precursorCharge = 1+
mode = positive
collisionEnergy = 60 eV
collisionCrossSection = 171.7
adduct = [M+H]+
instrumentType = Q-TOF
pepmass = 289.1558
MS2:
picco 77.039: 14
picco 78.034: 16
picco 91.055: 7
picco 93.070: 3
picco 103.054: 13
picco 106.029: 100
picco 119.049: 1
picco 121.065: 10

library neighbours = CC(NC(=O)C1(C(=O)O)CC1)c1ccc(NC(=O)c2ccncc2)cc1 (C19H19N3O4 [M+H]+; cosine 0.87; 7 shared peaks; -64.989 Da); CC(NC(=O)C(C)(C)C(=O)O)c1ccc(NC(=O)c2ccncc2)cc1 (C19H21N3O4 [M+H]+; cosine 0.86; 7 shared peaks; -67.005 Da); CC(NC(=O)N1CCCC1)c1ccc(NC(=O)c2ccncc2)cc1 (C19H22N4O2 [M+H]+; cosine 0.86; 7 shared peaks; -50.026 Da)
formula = C16H20N2O3
fragments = 121.065 C8H9O+; 106.029 C6H4NO+; 103.054 C8H7+; 93.070 C7H9+; 91.055 C7H7+; 78.034 C5H4N+; 77.039 C6H5+
diagnostic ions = 91.055 = benzyl/tropylium, 77.039 = phenyl
smiles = COC(=O)c1cc(CN(C)C(C)c2cccc(O)c2)c[nH]1
name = methyl 4-({[1-(3-hydroxyphenyl)ethyl](methyl)amino}methyl)-1H-pyrrole-2-carboxylate
